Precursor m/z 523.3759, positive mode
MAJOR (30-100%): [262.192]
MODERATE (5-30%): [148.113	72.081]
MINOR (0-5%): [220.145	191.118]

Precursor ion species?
[2M+H]+
What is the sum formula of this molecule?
C15H23N3O
Q: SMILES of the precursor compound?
c1(CNC(=O)N(C)C2CC2)cccc(NC(C)C)c1
Instrument:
Bruker timsTOF Pro 2
Energy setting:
stepped 20/40/60 eV
CCS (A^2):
225.0
